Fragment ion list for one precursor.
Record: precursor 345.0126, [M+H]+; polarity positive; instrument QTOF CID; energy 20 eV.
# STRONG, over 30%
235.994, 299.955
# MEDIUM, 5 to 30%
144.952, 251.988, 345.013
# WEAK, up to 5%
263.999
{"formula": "C13H13ClN2O3S2", "groups": "amide, sulfonamide, benzene ring, thiophene, aryl chloride", "smiles": "CN(C)S(=O)(=O)c1ccc(NC(=O)c2cc(Cl)cs2)cc1"}
